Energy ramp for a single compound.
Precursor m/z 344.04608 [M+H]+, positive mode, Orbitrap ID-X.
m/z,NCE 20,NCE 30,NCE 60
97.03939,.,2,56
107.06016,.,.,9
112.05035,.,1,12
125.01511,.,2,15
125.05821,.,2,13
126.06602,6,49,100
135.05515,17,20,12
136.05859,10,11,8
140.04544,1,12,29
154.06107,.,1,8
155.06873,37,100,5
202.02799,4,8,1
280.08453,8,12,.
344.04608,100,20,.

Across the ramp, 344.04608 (C13H15ClN3O4S+) is the base peak at the low end and 126.06602 (C5H8N3O+) at the high end.
- Provide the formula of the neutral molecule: C13H14ClN3O4S
- What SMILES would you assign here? COc1ncc(NS(=O)(=O)Cc2cccc(Cl)c2)c(OC)n1
- Name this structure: 1-(3-chlorophenyl)-N-(2,4-dimethoxypyrimidin-5-yl)methanesulfonamide
